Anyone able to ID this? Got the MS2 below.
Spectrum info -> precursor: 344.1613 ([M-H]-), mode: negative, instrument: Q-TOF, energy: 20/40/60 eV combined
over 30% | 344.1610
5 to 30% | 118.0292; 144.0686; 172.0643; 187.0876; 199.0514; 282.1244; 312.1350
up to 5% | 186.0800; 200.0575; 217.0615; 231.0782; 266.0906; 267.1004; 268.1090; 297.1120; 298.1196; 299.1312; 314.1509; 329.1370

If [M-H]- is correct, the neutral compound is 344.1613 + 1.0073 = 345.1686 Da.
50 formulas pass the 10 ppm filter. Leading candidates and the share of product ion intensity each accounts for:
C16H25F2N3OS -0.2 ppm, 90%
C18H23N3O4 -0.8 ppm, 92%
C11H23N9O2S -2.8 ppm, 92%
Tied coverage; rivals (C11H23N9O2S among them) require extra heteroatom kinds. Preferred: C18H23N3O4, -0.8 ppm, RDBE 9.
MS2 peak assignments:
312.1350 C17H18N3O3-, loss of methanol (CH4O)
298.1196 C16H16N3O3-, loss of C2H6O
282.1244 C16H16N3O2-, loss of C2H6O2
199.0514 C11H7N2O2-, loss of C7H15NO2
187.0876 C11H11N2O-, loss of C7H11NO3
186.0800 C11H10N2O-, loss of C7H12NO3
172.0643 C10H8N2O-, loss of C8H14NO3
What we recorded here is [(2S,4R)-4-methoxy-1-[2-(3-methoxyphenyl)-5-methyl-1H-imidazole-4-carbonyl]pyrrolidin-2-yl]methanol, with formula C18H23N3O4 and SMILES C1(OC)CC(CO)N(C(=O)c2nc(-c3cccc(OC)c3)[nH]c2C)C1.
